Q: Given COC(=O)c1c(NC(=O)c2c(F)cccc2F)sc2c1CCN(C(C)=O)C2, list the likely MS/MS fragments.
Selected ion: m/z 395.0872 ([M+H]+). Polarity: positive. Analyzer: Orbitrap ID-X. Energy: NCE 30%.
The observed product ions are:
strong (>30%): 363.061 [C17H13F2N2O3S+] 125.005 [C6H5OS+] 176.070 141.014 [C7H3F2O+]
medium (5-30%): 321.050 [C15H11F2N2O2S+] 196.043 [C9H10NO2S+] 292.024 [C14H8F2NO2S+] 324.050 [C15H12F2NO3S+]
weak (<5%): 238.053 [C11H12NO3S+] 353.076 [C16H15F2N2O3S+]
